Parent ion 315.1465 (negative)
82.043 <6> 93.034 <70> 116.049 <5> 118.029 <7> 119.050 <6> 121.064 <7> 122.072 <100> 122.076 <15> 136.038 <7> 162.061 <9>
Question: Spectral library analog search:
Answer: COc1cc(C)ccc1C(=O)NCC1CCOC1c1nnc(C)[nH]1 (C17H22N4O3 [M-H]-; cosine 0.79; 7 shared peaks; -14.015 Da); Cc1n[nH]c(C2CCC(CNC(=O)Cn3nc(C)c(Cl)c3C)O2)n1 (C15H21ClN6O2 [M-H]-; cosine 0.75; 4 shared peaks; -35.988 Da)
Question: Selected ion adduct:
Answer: [M-H]-
Question: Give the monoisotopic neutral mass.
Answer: 316.1535
Question: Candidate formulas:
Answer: C16H20N4O3 (+0.7 ppm), C14H25N2O4P (-4.5 ppm), C8H25ClN8OS (-7.2 ppm); 38 CHNOPSFCl formulas within 10 ppm
Question: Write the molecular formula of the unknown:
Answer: C16H20N4O3
Question: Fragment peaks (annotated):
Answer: 122.072 C6H8N3-; 118.029 C7H4NO-; 93.034 C6H5O-
Question: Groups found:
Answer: amide; methoxy; benzene ring
Question: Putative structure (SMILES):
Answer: O1C(CNC(=O)c2ccccc2OC)CCC1c1nc(C)n[nH]1
Question: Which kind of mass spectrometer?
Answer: Bruker timsTOF Pro 2
Question: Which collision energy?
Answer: 60 eV
Question: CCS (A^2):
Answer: 173.4
